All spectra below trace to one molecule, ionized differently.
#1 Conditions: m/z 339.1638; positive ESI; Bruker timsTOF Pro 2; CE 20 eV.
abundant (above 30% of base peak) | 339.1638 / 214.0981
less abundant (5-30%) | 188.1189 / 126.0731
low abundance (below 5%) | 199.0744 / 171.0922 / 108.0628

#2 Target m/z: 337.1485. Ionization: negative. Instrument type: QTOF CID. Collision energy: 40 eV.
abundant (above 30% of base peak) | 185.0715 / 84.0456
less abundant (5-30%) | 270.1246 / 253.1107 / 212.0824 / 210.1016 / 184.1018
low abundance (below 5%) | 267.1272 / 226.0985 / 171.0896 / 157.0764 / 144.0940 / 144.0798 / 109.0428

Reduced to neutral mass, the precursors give 338.1565 from 339.1638 as [M+H]+, 338.1558 from 337.1485 as [M-H]-.
{"formula": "C16H20F2N4O2", "fragments": "from the [M-H]- precursor, 270.1246 C15H16N3O2-, 212.0824 C12H10N3O-, 185.0715 C11H9N2O-, 171.0896 C6H11N4O2-, 84.0456 C4H6NO-", "smiles": "Cc1ccc(-n2cc(NC(=O)N(CCO)CC(F)F)cn2)c(C)c1"}
